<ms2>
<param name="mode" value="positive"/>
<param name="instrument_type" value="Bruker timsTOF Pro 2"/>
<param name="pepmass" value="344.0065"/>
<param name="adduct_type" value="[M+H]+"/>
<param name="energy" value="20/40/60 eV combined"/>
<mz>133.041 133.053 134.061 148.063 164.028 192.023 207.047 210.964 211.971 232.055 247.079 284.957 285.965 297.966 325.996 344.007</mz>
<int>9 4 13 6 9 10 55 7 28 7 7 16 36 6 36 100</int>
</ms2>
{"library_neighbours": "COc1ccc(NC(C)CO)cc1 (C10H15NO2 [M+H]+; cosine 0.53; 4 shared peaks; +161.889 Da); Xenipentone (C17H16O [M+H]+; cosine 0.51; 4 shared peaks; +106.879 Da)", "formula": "C12H14BrN3O2S", "groups": "alcohol; methoxy; thioether; benzene ring; aryl bromide", "smiles": "c1(SCCCO)nnc(-c2ccc(OC)c(Br)c2)[nH]1", "name": "3-{[5-(3-bromo-4-methoxyphenyl)-4H-1,2,4-triazol-3-yl]sulfanyl}propan-1-ol"}
